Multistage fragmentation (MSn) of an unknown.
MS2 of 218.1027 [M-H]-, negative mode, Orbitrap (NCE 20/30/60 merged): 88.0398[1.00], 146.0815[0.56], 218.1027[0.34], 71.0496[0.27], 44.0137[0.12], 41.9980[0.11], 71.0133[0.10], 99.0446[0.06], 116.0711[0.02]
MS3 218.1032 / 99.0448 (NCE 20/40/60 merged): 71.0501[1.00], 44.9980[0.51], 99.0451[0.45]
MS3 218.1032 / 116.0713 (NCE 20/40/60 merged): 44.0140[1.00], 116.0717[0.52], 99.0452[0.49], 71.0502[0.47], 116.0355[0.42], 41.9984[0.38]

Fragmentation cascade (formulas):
C9H16NO5-, minus C4H9NO3 gives C5H7O2-
C9H16NO5-, minus C4H6O3 gives C5H10NO2-
Molecular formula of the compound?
C9H17NO5
Which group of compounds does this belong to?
Organic oxygen compounds > Organooxygen compounds > Alcohols and polyols
Known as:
pantothenic acid
Canonical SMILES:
CC(C)(CO)C(O)C(=O)NCCC(=O)O
